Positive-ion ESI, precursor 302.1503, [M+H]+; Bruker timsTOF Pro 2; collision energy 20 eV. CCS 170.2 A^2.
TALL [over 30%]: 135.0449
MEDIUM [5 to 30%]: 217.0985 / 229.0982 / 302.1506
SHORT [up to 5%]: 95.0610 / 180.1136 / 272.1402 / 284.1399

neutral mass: 301.1426
formula: C16H19N3O3
fragments: 284.1399 C16H18N3O2+, 229.0982 C13H13N2O2+, 135.0449 C8H7O2+
smiles: Cn1nccc1C1OCCC1NCc1cccc2c1OCO2
